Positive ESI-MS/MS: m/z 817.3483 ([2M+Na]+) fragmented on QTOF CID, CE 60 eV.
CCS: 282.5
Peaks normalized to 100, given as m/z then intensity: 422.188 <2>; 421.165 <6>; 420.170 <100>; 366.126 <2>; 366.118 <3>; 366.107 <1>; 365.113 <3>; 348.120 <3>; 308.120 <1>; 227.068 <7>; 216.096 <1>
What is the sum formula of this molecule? C22H24FN3O3. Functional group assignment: amide; methoxy; benzene ring; imidazole; aryl fluoride. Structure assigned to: 2-(cyclopropylmethoxy)-N-[2-(5-fluoro-1-methyl-1H-1,3-benzodiazol-2-yl)ethyl]-4-methoxybenzamide. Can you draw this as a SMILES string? C(Oc1cc(OC)ccc1C(=O)NCCc1nc2cc(F)ccc2n1C)C1CC1.
